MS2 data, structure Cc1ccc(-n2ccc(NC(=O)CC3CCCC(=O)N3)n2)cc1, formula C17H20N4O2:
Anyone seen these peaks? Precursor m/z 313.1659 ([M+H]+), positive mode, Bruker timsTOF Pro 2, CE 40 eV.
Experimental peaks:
# large
98.0603; 174.1035; 198.1036
# medium
70.0653; 132.0759; 133.0764; 142.0529; 147.0925; 157.0765; 216.1138
# small
106.0656; 130.0657
CCS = 175.6
